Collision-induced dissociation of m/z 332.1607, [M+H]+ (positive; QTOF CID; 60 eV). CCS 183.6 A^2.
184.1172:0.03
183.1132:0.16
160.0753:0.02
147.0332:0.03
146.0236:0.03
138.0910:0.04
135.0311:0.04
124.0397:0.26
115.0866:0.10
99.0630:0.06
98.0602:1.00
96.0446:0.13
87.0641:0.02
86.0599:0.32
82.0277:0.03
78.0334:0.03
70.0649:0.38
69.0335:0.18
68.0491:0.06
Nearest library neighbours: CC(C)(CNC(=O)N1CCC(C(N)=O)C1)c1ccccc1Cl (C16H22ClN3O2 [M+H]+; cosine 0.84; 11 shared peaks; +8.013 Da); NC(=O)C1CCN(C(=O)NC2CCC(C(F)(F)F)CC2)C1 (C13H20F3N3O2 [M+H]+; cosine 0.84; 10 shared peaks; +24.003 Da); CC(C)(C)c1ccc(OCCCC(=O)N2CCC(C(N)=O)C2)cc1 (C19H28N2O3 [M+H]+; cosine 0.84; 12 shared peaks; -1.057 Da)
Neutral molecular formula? C17H21N3O4
How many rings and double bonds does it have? 9
Structure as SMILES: COc1cc(C#N)ccc1OCCCC(=O)N1CCC(C(N)=O)C1
